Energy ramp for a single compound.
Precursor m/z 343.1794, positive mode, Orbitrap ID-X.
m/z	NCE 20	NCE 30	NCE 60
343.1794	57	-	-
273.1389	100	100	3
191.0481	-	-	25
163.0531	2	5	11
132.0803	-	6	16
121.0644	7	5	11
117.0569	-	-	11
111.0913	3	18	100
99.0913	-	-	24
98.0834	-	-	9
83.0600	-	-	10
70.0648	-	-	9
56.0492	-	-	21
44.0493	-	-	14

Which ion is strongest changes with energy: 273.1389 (C11H21N4O2S+) at the low end, 111.0913 (C6H11N2+) at the high end.
Adduct	[M+H]+
Fragments	273.1389 C11H21N4O2S+; 191.0481 C6H11N2O3S+; 163.0531 C5H11N2O2S+; 121.0644 C8H9O+; 111.0913 C6H11N2+; 99.0913 C5H11N2+; 83.0600 C4H7N2+; 56.0492 C3H6N+
Formula	C15H26N4O3S
Smiles	Cc1nc(S(=O)(=O)N2CCCN(C(=O)C(C)C)CC2)cn1CC
